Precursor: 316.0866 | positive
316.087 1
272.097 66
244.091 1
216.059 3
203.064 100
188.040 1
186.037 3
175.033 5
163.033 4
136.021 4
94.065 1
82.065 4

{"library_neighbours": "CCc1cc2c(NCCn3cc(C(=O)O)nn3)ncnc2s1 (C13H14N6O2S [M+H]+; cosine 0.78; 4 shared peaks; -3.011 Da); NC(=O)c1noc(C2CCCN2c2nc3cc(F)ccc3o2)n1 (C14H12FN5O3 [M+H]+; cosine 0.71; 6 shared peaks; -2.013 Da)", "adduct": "[M+H]+", "formula": "C14H13N5O2S", "fragments": "272.097 C13H14N5S+, 203.064 C11H11N2S+, 186.037 C11H8NS+, 175.033 C9H7N2S+, 163.033 C8H7N2S+, 136.021 C7H6NS+", "neutral_losses": "CO2 (carbon dioxide) to 272.097", "smiles": "O=C(O)c1cn(C2CCN(c3nc4ccccc4s3)C2)nn1", "instrument": "Orbitrap ID-X", "collision_energy": "NCE 15%"}
